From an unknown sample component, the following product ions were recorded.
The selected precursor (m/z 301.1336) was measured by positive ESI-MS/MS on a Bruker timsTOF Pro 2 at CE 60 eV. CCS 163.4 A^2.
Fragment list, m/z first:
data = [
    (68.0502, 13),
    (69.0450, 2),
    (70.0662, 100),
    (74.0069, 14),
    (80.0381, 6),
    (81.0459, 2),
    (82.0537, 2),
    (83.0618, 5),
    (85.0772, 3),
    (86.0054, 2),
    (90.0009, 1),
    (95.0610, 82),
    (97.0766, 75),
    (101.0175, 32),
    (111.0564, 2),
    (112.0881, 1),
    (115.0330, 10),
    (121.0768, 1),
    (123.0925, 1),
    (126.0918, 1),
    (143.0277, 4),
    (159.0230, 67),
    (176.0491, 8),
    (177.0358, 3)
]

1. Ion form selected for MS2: [M+H]+
2. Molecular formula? C12H20N4O3S
3. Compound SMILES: CCC(=O)N1CCC(NS(=O)(=O)c2cn(C)c(C)n2)C1
4. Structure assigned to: 1,2-dimethyl-N-(1-propanoylpyrrolidin-3-yl)-1H-imidazole-4-sulfonamide
